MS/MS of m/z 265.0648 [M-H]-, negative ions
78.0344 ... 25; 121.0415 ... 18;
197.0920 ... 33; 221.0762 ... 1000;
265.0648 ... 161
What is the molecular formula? C12H14N2O3S
Proposed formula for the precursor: C12H13N2O3S-
Functional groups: carboxylic acid; amide; thioether; pyridine
SMILES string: O=C(NCC1CCCS1)c1ccc(C(=O)O)nc1
Instrument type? Bruker timsTOF Pro 2
Energy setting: 20 eV
Collision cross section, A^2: 172.1
